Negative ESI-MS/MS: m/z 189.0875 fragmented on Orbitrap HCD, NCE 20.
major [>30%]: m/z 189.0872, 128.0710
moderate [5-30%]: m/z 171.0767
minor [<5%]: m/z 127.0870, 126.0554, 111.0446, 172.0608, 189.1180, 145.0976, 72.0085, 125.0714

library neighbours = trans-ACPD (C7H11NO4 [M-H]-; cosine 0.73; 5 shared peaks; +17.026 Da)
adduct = [M-H]-
formula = C7H14N2O4
precursor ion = C7H13N2O4-
np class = Amino acids and Peptides / Small peptides / Aminoacids
groups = carboxylic acid, primary amine
smiles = NC(CCCC(N)C(=O)O)C(=O)O
name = 2,6-Diaminopimelic acid
main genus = Streptomyces
